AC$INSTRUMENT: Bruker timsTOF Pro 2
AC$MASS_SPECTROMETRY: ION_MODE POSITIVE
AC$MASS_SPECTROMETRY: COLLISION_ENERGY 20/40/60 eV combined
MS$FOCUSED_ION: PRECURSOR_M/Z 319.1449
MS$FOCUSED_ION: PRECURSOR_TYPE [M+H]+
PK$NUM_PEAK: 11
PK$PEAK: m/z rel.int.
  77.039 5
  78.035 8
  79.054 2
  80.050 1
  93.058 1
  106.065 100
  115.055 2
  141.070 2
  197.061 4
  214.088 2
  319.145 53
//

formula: C20H18N2O2
smiles: O=C(NCCc1cccnc1)c1ccc(Oc2ccccc2)cc1
